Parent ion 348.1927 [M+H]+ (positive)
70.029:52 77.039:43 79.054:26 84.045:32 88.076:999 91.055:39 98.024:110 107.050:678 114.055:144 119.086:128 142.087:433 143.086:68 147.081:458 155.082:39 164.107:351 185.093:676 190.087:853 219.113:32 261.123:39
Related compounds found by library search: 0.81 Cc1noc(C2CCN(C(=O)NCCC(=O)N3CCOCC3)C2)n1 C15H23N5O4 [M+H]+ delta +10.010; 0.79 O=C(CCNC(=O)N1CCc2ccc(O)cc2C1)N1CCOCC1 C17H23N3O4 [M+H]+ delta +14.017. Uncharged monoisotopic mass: 347.1845. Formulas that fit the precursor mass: C19H21N7 (-1.2 ppm), C10H27ClFN7O3 (+1.8 ppm), C18H25N3O4 (+2.6 ppm), C15H26F5NO2 (-8.5 ppm); 35 CHNOPSFCl formulas within 10 ppm. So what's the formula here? C18H25N3O4. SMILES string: CC1CN(C(=O)NCCC(=O)N2CCOCC2)Cc2ccccc2O1. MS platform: Bruker timsTOF Pro 2. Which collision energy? 40 eV. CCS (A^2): 183.0.
